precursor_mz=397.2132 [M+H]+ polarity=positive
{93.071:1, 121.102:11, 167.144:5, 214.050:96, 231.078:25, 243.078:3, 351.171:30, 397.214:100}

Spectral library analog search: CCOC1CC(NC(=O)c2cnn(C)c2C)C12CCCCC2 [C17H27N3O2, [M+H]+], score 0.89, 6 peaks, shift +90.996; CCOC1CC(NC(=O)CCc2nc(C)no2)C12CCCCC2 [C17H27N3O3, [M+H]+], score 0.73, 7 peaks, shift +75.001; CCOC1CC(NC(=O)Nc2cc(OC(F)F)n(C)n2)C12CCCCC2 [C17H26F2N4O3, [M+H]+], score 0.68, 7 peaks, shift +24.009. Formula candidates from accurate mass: C23H28N2O4 (+2.6 ppm), C11H28F4N8OS (+4.1 ppm), C18H34FO6P (-4.5 ppm), C17H33FN2O5S (-8.8 ppm); 76 CHNOPSFCl formulas within 10 ppm. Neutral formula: C23H28N2O4. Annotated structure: C1CCCC2(C1)C(NC(=O)c1cccc(NC(=O)c3ccco3)c1)CC2OCC. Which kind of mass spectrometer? Bruker timsTOF Pro 2. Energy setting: 20 eV. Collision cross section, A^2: 204.1.
